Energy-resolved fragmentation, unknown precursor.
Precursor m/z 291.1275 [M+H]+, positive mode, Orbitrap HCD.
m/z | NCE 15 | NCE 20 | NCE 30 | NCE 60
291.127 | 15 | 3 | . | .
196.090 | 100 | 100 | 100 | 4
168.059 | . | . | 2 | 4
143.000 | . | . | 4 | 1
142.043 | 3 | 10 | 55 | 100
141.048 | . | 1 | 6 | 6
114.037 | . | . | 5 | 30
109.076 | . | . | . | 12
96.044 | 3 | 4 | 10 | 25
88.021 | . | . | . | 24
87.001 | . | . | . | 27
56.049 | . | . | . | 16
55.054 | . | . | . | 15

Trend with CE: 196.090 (C9H14N3S+) dominant early, 142.043 (C5H8N3S+) dominant late.
Main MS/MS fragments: 196.090 C9H14N3S+, 142.043 C5H8N3S+, 96.044 C5H6NO+, 87.001 C2H3N2S+, 56.049 C3H6N+, 55.054 C4H7+
What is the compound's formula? C14H18N4OS
Identify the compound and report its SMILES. CCc1nsc(N2CCC(Oc3ccccn3)CC2)n1
